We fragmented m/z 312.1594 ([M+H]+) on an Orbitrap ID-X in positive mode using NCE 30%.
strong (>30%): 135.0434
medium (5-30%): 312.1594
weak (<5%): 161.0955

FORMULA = C19H21NO3
FRAGMENTS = 135.0434 C8H7O2+
SMILES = COc1ccc(C2CCN(C(=O)c3ccccc3OC)C2)cc1
